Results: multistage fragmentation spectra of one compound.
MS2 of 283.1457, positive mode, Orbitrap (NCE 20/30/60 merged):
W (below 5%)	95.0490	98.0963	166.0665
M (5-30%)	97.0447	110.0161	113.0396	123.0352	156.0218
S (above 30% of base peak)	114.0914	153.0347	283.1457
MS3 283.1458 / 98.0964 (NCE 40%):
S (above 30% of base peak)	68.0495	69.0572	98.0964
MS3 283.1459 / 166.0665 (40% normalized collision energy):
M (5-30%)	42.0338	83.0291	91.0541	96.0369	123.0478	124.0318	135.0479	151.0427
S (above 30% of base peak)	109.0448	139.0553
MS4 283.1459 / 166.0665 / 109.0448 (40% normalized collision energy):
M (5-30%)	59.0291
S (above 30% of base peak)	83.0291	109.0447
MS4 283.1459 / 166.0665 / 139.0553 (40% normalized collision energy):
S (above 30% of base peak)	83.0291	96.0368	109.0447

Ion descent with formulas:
C14H20FN2O3+, minus C8H8FNO3 gives C6H12N+
C14H20FN2O3+, minus C5H11NO2 gives C9H9FNO+, minus C2H3NO gives C7H6F+
C14H20FN2O3+, minus C5H11NO2 gives C9H9FNO+, minus CHN gives C8H8FO+
- State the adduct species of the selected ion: [M+H]+
- Proposed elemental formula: C14H19FN2O3
- Canonical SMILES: COc1ccc(F)cc1C(=O)NCC1CN(C)CCO1
